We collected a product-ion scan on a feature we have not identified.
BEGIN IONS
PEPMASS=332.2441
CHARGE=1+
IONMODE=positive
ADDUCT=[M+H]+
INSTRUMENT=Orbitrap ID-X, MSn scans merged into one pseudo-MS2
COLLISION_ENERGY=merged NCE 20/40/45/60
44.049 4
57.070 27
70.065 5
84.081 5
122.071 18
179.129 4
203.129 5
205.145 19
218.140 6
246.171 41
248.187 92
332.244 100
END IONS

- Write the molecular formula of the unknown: C18H29N5O
- Which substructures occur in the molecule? amide, piperidine, piperazine
- Deduced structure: CC(C)(C)C(=O)N1CCN(c2ccc(N3CCCCC3)nn2)CC1
- Exam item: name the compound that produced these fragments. 2,2-DIMETHYL-1-{4-[6-(PIPERIDIN-1-YL)PYRIDAZIN-3-YL]PIPERAZIN-1-YL}PROPAN-1-ONE
